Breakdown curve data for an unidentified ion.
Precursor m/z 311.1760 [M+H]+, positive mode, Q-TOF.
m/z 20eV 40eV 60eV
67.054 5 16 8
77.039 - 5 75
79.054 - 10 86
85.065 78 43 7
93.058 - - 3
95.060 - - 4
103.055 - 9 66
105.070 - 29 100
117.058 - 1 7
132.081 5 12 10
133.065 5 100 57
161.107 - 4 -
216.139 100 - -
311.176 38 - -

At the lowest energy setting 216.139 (C14H18NO+) is the base peak; at the highest, 105.070 (C8H9+) is.
Q: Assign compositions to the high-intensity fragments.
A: 216.139 C14H18NO+, 133.065 C9H9O+, 132.081 C9H10N+, 105.070 C8H9+, 103.055 C8H7+, 85.065 C5H9O+, 79.054 C6H7+, 77.039 C6H5+
Q: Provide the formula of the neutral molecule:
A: C19H22N2O2
Q: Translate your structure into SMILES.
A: CCc1ccc(C(=O)N(CC2CCCO2)c2ccncc2)cc1
